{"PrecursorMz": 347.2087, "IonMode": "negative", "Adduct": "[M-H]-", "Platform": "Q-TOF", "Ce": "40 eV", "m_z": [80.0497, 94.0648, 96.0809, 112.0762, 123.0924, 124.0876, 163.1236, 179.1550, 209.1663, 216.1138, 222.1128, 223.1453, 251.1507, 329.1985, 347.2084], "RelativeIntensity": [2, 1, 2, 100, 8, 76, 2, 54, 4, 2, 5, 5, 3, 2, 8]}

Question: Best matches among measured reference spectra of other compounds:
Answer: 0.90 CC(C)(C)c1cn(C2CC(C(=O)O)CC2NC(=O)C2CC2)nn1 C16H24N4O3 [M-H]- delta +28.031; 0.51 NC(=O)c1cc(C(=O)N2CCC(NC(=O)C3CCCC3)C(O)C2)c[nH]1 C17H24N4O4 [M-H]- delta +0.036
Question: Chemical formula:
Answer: C18H28N4O3
Question: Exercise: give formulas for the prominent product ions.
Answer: 124.0876 C6H10N3-, 123.0924 C7H11N2-, 112.0762 C6H10NO-
Question: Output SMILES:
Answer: CC(C)(C)c1cn(C2CC(C(=O)O)CC2NC(=O)C2CCCC2)nn1
Question: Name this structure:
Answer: (3S,4R)-3-(4-tert-butyl-1H-1,2,3-triazol-1-yl)-4-cyclopentaneamidocyclopentane-1-carboxylic acid
